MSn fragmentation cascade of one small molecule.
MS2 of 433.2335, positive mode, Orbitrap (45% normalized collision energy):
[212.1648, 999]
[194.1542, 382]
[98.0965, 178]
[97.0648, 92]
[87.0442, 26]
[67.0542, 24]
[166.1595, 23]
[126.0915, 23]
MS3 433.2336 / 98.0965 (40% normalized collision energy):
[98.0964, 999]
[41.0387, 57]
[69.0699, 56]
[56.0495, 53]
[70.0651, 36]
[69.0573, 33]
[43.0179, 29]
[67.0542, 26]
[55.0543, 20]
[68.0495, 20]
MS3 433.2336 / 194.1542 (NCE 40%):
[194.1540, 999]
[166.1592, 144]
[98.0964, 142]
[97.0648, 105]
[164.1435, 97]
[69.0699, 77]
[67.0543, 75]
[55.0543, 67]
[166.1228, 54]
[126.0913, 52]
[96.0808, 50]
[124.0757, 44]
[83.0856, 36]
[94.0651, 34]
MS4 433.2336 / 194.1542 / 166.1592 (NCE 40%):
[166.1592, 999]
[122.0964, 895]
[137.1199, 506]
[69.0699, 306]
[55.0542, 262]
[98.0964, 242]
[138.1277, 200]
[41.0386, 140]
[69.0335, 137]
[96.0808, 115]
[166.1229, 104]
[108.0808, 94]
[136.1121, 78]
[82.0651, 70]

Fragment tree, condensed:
C23H33N2O6+, minus C17H21NO6 gives C6H12N+
C23H33N2O6+, minus C11H13NO5 gives C12H20NO+, minus CO gives C11H20N+
Which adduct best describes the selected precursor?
[M+H]+
Write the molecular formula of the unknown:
C23H32N2O6
Which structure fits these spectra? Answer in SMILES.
O1CCC(O)(CN2CCC(COc3noc4cccc(OC5CCOC5)c34)CC2)CC1
